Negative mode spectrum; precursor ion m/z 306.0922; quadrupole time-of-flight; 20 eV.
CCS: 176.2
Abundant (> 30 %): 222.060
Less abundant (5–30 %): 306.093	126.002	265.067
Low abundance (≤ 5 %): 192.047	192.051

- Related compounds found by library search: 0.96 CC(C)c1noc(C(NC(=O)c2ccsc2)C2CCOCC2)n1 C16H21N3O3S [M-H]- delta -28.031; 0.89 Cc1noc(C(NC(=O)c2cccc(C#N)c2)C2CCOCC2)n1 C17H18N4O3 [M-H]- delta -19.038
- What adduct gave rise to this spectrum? [M-H]-
- Formula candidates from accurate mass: C14H17N3O3S (+1.3 ppm), C9H20F3N3OS2 (-1.7 ppm), C14H15ClFN5 (-1.7 ppm), C9H12F3N7O2 (-3.2 ppm), C9H18ClN7OS (+4.1 ppm); 46 CHNOPSFCl formulas within 10 ppm
- Give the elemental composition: C14H17N3O3S
- For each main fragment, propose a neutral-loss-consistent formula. 265.067 C12H13N2O3S-, 222.060 C11H12NO2S-, 126.002 C5H4NOS-
- What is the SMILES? Cc1noc(C(NC(=O)c2ccsc2)C2CCOCC2)n1
- Which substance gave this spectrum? N-[(3-methyl-1,2,4-oxadiazol-5-yl)(oxan-4-yl)methyl]thiophene-3-carboxamide
